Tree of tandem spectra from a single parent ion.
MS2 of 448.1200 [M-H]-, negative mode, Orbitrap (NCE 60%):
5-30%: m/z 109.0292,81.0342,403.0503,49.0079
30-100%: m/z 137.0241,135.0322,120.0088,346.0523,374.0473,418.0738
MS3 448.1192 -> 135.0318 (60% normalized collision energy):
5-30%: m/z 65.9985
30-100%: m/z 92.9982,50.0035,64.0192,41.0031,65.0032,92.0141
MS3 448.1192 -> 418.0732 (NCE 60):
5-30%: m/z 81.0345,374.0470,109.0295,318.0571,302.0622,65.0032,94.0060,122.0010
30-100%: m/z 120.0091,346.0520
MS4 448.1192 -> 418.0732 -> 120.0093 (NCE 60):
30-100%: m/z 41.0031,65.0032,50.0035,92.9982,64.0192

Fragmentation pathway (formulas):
C25H19FNO6- -(C2H6)-> C23H13FNO6-
FORMULA: C25H20FNO6
SMILES: COc1cc(C(=O)Nc2ccc3oc(-c4ccccc4F)cc(=O)c3c2)cc(OC)c1OC
